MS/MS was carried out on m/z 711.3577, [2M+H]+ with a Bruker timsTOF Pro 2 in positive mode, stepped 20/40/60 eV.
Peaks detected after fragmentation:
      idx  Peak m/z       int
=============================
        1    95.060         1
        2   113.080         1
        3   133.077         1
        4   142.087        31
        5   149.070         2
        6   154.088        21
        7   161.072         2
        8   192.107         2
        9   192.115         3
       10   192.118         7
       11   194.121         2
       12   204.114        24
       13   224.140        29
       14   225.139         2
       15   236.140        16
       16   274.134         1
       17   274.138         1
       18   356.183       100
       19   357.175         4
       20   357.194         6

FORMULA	C17H21N7O2
SMILES	COCCN1C(=O)CC(CNc2cnc(C#N)cn2)C1c1cnn(C)c1
